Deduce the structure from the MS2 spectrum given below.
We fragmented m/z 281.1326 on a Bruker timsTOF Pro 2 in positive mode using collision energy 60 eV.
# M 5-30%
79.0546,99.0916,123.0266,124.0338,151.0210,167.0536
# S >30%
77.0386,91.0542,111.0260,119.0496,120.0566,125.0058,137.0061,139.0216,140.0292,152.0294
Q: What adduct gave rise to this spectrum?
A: [M+H]+
Q: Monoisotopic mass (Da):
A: 280.1245
Q: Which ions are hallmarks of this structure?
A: 77.0386 = phenyl
Q: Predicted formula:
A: C14H20N2O2S
Q: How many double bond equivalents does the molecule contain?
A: 6
Q: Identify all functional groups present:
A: lactam; tertiary amine; thioether; benzene ring
Q: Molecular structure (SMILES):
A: CSc1ccc(OCCN2CCNC(=O)CC2)cc1
